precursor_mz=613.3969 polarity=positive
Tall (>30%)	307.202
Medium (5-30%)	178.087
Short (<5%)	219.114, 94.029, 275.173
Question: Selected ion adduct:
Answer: [2M+H]+
Question: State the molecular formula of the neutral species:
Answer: C17H26N2O3
Question: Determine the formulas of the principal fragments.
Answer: 307.202 C17H27N2O3+, 178.087 C10H12NO2+
Question: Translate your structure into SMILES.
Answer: COCC1CCN(C(=O)c2cc(O)nc(CC(C)C)c2)CC1
Question: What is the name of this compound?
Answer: 4-[4-(methoxymethyl)piperidine-1-carbonyl]-6-(2-methylpropyl)pyridin-2-ol
Question: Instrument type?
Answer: Bruker timsTOF Pro 2
Question: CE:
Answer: stepped 20/40/60 eV
Question: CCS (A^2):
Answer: 264.1
